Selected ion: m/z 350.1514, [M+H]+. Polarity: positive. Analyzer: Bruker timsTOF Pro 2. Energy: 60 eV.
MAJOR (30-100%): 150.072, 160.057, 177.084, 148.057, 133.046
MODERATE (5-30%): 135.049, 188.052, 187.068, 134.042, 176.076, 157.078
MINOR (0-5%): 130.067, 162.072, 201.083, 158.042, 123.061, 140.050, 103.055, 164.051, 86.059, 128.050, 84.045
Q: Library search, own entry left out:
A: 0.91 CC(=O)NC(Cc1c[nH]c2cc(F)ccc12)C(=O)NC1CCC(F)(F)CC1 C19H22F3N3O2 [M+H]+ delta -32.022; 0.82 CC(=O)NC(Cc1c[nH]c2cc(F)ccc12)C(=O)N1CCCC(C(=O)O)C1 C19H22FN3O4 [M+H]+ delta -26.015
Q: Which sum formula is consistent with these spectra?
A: C17H20FN3O4
Q: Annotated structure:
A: C(C)(=O)NC(Cc1c[nH]c2cc(F)ccc12)C(=O)NCC(C)C(=O)O
Q: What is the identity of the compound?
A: 3-[2-acetamido-3-(6-fluoro-1H-indol-3-yl)propanamido]-2-methylpropanoic acid
